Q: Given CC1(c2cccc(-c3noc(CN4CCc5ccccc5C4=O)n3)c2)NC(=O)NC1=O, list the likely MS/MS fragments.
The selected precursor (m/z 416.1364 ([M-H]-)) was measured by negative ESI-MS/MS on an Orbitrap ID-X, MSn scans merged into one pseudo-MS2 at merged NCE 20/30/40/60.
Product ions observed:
41.014|6 CHN2- / 41.998|8 CNO- / 117.046|12 C7H5N2- / 142.041|27 C8H4N3- /
143.062|23 C9H7N2- / 158.072|28 C9H8N3- / 170.036|6 C9H4N3O- / 171.044|36 C9H5N3O- /
186.067|62 C10H8N3O- / 214.062|5 C11H8N3O2- / 229.073|100 C11H9N4O2- / 416.136|25 C22H18N5O4-
